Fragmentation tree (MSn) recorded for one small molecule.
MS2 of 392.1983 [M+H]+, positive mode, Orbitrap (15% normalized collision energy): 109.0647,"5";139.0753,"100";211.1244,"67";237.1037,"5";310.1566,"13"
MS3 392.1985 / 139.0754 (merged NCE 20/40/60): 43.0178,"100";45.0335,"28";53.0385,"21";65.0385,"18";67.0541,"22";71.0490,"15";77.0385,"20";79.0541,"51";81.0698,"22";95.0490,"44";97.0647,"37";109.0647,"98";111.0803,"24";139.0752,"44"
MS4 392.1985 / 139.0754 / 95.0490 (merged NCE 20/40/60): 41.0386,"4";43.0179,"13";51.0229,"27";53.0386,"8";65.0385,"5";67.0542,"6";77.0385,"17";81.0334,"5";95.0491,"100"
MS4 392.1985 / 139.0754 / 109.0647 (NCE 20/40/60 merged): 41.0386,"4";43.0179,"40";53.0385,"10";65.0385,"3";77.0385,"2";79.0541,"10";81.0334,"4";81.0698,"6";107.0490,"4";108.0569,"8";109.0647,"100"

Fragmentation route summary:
C20H27FN3O4+, minus C12H16FN3O2 gives C8H11O2+, minus C2H4O gives C6H7O+
C20H27FN3O4+, minus C12H16FN3O2 gives C8H11O2+, minus CH2O gives C7H9O+
{"formula": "C20H26FN3O4", "smiles": "COCC(NC(=O)N1CCN(c2ccc(F)c(OC)c2)CC1)c1ccc(C)o1"}
